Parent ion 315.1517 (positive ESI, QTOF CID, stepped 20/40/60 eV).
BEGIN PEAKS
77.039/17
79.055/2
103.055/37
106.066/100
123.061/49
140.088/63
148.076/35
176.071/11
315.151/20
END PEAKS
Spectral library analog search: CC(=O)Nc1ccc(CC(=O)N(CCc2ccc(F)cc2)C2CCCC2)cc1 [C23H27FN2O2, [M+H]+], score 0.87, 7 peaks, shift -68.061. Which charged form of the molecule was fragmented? [M+H]+. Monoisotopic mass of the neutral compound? 314.1431. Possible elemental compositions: C8H20F2N8OS (-1.5 ppm), C19H23O2P (+2.7 ppm), C18H19FN2O2 (+4.4 ppm); 39 CHNOPSFCl formulas within 10 ppm. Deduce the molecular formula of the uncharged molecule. C18H19FN2O2. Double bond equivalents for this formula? 10. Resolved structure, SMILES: C(C)(=O)Nc1ccc(CC(=O)NCCc2cccc(F)c2)cc1.
